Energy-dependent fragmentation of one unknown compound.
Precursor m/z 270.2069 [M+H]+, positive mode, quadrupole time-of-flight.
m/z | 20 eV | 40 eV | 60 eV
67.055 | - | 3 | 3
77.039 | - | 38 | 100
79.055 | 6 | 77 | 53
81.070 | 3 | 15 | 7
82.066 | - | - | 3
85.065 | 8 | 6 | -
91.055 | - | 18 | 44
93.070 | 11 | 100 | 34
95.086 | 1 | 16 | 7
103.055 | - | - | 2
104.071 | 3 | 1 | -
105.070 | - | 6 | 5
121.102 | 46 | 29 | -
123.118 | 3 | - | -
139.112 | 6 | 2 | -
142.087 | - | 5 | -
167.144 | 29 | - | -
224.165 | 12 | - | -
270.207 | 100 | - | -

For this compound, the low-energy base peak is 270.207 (C15H28NO3+) and the high-energy base peak is 77.039 (C6H5+).
formula: C15H27NO3
smiles: CCOC1CC(N(C)CCC(=O)O)C12CCCCC2
